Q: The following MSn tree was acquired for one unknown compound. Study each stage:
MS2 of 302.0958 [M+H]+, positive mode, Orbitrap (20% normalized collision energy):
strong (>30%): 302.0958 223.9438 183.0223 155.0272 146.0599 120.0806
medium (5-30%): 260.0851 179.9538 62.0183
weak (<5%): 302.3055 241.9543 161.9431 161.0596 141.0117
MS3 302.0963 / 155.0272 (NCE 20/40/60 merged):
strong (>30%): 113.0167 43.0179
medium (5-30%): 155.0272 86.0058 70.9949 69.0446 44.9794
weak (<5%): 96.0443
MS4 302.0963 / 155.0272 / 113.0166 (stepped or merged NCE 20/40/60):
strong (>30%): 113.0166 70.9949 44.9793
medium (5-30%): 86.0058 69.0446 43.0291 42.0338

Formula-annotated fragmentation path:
C15H16N3O2S+, minus C9H9NO gives C6H7N2OS+, minus C2H2O gives C4H5N2S+
formula	C15H15N3O2S
smiles	CC(=O)Nc1nc(CC(=O)N2CCc3ccccc32)cs1
